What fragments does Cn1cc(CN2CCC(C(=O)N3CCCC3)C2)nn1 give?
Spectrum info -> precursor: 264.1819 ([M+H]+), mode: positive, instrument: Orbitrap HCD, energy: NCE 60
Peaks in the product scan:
strong (>30%): 42.034 [C2H4N+] 55.054 [C4H7+] 68.049 [C4H6N+] 82.065 [C5H8N+] 84.081 [C5H10N+] 97.076 [C5H9N2+] 98.060 [C5H8NO+] 140.107 [C8H14NO+]
medium (5-30%): 69.033 [C4H5O+] 70.065 [C4H8N+] 72.081 [C4H10N+] 94.065 [C6H8N+] 96.081 [C6H10N+] 106.065 [C7H8N+] 112.075 [C6H10NO+] 181.134 [C10H17N2O+]
